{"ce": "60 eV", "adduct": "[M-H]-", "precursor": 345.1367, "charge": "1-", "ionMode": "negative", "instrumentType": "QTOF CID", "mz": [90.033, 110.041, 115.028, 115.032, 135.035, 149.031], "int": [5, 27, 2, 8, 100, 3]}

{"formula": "C17H19FN4O3", "smiles": "O=C(O)CCC1CCCCN1C(=O)c1cnn(-c2ccc(F)cc2)n1"}
